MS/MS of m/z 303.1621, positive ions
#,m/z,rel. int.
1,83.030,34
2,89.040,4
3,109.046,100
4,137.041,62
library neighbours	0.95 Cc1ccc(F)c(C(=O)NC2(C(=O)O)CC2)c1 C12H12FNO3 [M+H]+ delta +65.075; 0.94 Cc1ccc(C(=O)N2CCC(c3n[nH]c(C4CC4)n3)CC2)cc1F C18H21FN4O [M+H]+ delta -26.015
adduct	[M+H]+
formula	C16H19FN4O
precursor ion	C16H20FN4O+
fragments	137.041 C8H6FO+; 109.046 C7H6F+
smiles	Cc1ccc(F)c(C(=O)N2CCC(Cn3cncn3)CC2)c1
instrument	Bruker timsTOF Pro 2
collision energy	60 eV
ccs	170.6
